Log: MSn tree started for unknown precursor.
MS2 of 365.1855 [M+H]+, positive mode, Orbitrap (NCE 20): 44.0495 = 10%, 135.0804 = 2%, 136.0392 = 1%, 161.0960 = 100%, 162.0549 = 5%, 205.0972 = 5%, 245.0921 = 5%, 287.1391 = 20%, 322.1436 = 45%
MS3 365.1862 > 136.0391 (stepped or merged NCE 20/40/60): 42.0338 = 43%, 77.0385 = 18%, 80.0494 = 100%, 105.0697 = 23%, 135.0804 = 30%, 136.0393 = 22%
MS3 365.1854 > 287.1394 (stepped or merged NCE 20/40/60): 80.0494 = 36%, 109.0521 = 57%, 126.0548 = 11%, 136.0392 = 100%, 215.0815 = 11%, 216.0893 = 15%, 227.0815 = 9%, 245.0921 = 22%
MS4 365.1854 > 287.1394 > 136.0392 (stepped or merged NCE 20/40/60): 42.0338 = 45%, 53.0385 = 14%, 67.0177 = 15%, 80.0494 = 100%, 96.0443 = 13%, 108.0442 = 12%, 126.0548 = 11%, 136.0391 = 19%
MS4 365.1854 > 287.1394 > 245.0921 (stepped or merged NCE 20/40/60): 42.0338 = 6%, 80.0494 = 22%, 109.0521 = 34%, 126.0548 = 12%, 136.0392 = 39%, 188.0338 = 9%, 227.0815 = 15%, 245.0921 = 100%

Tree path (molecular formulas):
C22H25N2O3+ -(C6H6)-> C16H19N2O3+ -(C3H6)-> C13H13N2O3+
Write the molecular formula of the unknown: C22H24N2O3. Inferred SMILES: COc1ccccc1C1(CNC(=O)C2CN(C)C(=O)c3ccccc32)CC1.
